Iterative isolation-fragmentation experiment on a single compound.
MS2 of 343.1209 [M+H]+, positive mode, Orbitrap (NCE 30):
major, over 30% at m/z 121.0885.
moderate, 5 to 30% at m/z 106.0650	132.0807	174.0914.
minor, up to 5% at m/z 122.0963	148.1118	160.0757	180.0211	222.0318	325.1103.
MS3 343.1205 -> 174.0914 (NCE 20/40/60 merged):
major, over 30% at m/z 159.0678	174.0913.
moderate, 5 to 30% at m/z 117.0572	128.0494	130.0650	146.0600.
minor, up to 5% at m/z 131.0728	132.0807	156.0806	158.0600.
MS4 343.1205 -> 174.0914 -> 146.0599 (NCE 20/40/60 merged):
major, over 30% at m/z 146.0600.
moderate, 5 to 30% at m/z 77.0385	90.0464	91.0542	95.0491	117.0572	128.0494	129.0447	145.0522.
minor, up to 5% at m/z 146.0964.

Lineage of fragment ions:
C19H20ClN2O2+ -(C8H8ClNO)-> C11H12NO+ -(C2H4)-> C9H8NO+
Q: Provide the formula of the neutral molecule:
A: C19H19ClN2O2
Q: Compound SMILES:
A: c1c(Cl)ccc(N2C(=O)CC(Nc3ccc(CC)cc3)C2=O)c1C
Q: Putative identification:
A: 1-(4-chloro-2-methylphenyl)-3-(4-ethylanilino)-2,5-pyrrolidinedione
